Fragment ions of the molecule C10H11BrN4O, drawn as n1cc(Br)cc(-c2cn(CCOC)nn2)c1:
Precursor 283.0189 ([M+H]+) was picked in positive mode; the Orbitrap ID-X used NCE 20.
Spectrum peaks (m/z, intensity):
[59.049, 102] [144.068, 50] [195.963, 86] [196.971, 411]
[222.987, 40] [224.967, 22] [239.990, 74] [283.019, 1000]
